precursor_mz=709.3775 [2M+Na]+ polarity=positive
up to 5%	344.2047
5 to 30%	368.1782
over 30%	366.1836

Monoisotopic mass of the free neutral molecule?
343.1930
State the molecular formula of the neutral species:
C16H29N3O3S
Instrument:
Bruker timsTOF Pro 2
Which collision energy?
20/40/60 eV combined
Collision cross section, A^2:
255.4
